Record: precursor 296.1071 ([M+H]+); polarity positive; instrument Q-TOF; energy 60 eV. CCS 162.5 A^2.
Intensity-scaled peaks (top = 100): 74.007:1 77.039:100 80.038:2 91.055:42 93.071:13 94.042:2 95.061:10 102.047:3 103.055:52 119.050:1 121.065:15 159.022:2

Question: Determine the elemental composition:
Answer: C13H17N3O3S
Question: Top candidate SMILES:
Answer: Cc1nc(S(=O)(=O)NC(C)c2cccc(O)c2)cn1C
